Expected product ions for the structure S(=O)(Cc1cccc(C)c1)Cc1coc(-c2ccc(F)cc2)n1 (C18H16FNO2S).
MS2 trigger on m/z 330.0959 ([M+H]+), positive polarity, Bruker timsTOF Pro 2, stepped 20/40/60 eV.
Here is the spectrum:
77.0391 <0.08> (C6H5+)
79.0547 <0.07> (C6H7+)
101.0390 <0.16>
103.0545 <0.06> (C8H7+)
105.0704 <1.00> (C8H9+)
121.0454 <0.62>
122.0427 <0.14>
123.0256 <0.04> (C7H7S+)
137.0426 <0.14>
148.0564 <0.19> (C9H7FN+)
176.0510 <0.46> (C10H7FNO+)
177.0586 <0.27> (C10H8FNO+)
268.1136 <0.03>
330.0956 <0.08> (C18H17FNO2S+)
CCS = 167.6
